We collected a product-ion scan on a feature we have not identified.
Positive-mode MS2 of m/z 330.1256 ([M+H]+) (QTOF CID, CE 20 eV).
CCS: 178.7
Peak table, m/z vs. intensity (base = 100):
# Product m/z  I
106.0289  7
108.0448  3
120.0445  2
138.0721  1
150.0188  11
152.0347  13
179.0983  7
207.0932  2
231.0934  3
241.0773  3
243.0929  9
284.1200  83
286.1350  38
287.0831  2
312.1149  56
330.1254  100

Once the [M+H]+ adduct is accounted for, M = 330.1256 - 1.0073 = 329.1183 Da.
Neutral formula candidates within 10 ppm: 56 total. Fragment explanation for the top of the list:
C8H18F2N7O3P +2.0 ppm, 86%
C11H24ClN3O4S +2.2 ppm, 82%
C17H16FN3O3 +2.3 ppm, 99%
C10H24N3O5PS +2.7 ppm, 82%
C17H16FN3O3 explains the most fragment signal, so it is taken as the formula (+2.3 ppm, 11 rings plus double bonds).
Going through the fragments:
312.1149 C17H15FN3O2+, loss of water (H2O)
286.1350 C16H17FN3O+, loss of carbon dioxide (CO2)
284.1200 C16H15FN3O+, loss of formic acid (or H2O + CO) (CH2O2)
241.0773 C14H10FN2O+, loss of C3H7NO2
179.0983 C10H12FN2+, loss of C7H5NO3
152.0347 C7H6NO3+, loss of C10H11FN2
150.0188 C7H4NO3+, loss of C10H13FN2
106.0289 C6H4NO+, loss of C11H13FN2O2
Formula C17H16FN3O3 - structure O=C(O)c1ccc(C(=O)N2CCN(c3cccc(F)c3)CC2)cn1.
